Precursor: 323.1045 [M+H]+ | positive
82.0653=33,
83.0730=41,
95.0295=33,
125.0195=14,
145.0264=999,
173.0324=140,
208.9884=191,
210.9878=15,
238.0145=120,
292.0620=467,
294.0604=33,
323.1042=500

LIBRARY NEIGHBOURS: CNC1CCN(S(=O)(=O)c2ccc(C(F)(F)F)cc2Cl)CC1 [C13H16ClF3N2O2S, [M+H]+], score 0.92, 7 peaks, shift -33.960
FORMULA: C13H17F3N2O2S
SMILES: C(F)(F)(F)c1cccc(S(=O)(=O)N2CCCC(NC)C2)c1
INSTRUMENT: Bruker timsTOF Pro 2
COLLISION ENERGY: stepped 20/40/60 eV
CCS: 169.7
